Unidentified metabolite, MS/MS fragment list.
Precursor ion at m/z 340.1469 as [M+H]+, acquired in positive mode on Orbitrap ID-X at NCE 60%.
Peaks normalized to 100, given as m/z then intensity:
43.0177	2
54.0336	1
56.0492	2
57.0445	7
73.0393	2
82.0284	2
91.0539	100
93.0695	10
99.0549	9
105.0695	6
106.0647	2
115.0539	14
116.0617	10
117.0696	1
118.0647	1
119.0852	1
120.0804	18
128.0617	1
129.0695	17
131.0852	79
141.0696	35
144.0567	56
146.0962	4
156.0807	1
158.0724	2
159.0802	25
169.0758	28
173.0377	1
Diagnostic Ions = 91.0539 = benzyl/tropylium
Formula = C19H21N3OS
Smiles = C1(C(=O)NNC(=S)NCc2ccccc2)CC1c1ccc(C)cc1
